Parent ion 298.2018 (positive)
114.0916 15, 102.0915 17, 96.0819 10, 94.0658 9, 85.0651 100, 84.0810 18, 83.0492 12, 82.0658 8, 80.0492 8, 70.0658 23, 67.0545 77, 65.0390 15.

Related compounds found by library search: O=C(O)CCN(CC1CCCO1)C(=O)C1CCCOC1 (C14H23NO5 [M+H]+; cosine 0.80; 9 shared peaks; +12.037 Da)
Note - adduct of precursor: [M+H]+
Possible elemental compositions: C16H27NO4 (+1.7 ppm), C17H23N5 (-2.8 ppm), C11H28ClN5O2 (+4.6 ppm), C9H24FN7O3 (+6.9 ppm), C16H28ClN3 (-8.9 ppm); 12 CHNOPSFCl formulas within 10 ppm
Based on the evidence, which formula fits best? C16H27NO4
Which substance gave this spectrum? N,N-bis[(oxolan-2-yl)methyl]oxane-4-carboxamide
Structure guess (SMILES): O1CCCC1CN(CC1CCCO1)C(=O)C1CCOCC1
Which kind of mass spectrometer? Bruker timsTOF Pro 2
Energy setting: 60 eV
CCS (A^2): 170.2
